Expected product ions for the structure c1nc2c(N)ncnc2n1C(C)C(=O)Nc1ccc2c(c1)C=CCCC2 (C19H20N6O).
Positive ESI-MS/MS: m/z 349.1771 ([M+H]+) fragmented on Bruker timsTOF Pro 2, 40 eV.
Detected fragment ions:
Major: [136.0623]
Moderate: [162.0782, 186.1284]
Minor: [157.0893, 158.0968, 171.1046, 199.0998, 349.1780]
